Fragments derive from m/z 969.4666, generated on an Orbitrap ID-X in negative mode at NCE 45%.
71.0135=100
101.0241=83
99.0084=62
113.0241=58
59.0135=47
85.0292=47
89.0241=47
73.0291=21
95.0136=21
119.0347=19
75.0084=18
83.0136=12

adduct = [M-H]-
neutral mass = 970.4773
formula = C48H74O20
rdbe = 12
class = Lipids and lipid-like molecules > Prenol lipids > Terpene glycosides
smiles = C1(OC2C(OC3CCC4(C)C(CCC5(C)C4CC=C4C6CC(C)(C)C(OC7OC(CO)C(O)C(O)C7O)CC6(C(=O)O)C=CC45C)C3(C)C)OC(C(=O)O)C(O)C2O)OC(CO)C(O)C(O)C1O
